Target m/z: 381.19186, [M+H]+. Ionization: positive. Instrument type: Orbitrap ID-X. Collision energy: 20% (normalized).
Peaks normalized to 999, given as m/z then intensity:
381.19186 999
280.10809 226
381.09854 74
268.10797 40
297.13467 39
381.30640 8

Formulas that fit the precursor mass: C17H29FO8 (-0.2 ppm), C21H24N4O3 (-0.7 ppm), C13H26ClFN8O2 (-1.4 ppm), C14H29F4N2O3P (-1.6 ppm); 34 CHNOPSFCl formulas within 5 ppm
Which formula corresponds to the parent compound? C21H24N4O3
For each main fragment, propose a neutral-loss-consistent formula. 297.13467 C16H17N4O2+; 280.10809 C16H14N3O2+; 268.10797 C15H14N3O2+
Which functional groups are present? amide, methoxy, benzene ring, pyrazole, pyrimidine
Propose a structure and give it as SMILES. COc1ccc(-c2cc3nc4c(c(=O)n3[nH]2)CN(C(=O)CC(C)C)CC4)cc1
